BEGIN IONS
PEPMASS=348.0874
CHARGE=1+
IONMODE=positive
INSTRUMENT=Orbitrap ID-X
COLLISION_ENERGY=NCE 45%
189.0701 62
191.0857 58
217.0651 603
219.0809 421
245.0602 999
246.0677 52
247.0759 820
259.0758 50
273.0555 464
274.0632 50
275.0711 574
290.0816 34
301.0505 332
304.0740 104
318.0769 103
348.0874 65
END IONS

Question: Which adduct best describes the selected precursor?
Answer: [M+H]+
Question: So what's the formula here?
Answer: C20H13NO5
Question: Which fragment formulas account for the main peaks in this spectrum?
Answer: 275.0711 C18H11O3+, 273.0555 C18H9O3+, 247.0759 C17H11O2+, 245.0602 C17H9O2+, 217.0651 C16H9O+
Question: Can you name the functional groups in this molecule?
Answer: lactam; benzene ring
Question: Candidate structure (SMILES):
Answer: O=C1NCc2c1cc1ccc3c(c1c2-c1ccc2c(c1)OCO2)OCO3
Question: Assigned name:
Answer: Helioxanthin derivative 5-4-2
